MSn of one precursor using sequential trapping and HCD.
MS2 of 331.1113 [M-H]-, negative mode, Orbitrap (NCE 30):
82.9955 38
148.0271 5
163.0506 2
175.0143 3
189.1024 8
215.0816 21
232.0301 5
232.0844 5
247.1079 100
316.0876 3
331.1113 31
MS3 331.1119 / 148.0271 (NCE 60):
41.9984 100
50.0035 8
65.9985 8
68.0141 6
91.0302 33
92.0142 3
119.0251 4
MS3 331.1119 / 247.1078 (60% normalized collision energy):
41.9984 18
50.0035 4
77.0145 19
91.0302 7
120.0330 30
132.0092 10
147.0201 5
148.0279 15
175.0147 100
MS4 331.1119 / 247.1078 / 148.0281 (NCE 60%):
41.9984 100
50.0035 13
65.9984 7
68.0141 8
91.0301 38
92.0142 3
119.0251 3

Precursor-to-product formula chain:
C17H19N2O3S-, minus C4H4S gives C13H15N2O3-
FORMULA	C17H20N2O3S
SMILES	CCCCC(=O)Nc1ccc(NC(=O)c2cccs2)cc1OC
NAME	N-[3-methoxy-4-(pentanoylamino)phenyl]thiophene-2-carboxamide
